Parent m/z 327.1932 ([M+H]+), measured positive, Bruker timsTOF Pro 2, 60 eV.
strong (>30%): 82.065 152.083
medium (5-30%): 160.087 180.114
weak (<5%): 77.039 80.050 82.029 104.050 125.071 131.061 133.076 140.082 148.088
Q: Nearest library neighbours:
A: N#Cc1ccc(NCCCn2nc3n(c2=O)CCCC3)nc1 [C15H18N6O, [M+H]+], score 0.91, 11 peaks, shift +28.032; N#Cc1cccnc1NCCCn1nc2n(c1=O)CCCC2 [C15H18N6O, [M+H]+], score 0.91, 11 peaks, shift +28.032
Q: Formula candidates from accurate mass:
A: C15H31ClO5 (-0.2 ppm), C17H22N6O (+1.3 ppm), C16H26F4O2 (-3.0 ppm), C19H31ClS (+7.4 ppm), C10H27N6O4P (+8.5 ppm); 33 CHNOPSFCl formulas within 10 ppm
Q: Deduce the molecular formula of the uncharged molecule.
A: C17H22N6O
Q: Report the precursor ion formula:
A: C17H23N6O+
Q: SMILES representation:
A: c1(=O)n(CCCNc2nc(C)cc(C)c2C#N)nc2n1CCCC2
